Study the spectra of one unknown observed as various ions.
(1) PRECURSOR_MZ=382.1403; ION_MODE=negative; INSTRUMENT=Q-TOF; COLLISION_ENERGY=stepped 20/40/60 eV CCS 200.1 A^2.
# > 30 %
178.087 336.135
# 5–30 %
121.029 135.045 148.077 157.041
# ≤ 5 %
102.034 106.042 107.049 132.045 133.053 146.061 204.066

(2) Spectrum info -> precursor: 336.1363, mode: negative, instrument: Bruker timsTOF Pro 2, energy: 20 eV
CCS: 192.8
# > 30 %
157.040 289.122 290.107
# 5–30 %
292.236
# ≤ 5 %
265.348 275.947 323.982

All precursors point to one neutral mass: 337.1421 from 382.1403 as [M+HCOO]-, 337.1436 from 336.1363 as [M-H]-.
MolecularFormula: C19H19N3O3. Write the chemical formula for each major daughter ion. from the [M-H]- precursor, 290.107 C18H14N2O2-, 289.122 C18H15N3O-, 157.040 C9H5N2O-. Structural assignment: N#Cc1cccc(CNC(=O)N2CCOC(c3cccc(O)c3)C2)c1. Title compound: N-[(3-cyanophenyl)methyl]-2-(3-hydroxyphenyl)morpholine-4-carboxamide.
